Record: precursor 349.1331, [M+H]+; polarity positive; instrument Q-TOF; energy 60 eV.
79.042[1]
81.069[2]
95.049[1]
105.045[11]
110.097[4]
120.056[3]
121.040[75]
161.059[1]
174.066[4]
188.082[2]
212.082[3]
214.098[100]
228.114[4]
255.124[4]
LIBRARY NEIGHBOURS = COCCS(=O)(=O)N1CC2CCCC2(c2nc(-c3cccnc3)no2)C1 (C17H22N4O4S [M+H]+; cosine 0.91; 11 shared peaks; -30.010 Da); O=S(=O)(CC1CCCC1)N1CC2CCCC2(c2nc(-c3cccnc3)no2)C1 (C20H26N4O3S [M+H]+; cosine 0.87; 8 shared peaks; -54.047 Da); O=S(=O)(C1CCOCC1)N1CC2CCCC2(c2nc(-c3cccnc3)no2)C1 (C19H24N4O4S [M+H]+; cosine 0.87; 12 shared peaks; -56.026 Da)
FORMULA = C16H20N4O3S
PRECURSOR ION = C16H21N4O3S+
SMILES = CCS(=O)(=O)N1CC2CCCC2(c2nc(-c3cccnc3)no2)C1
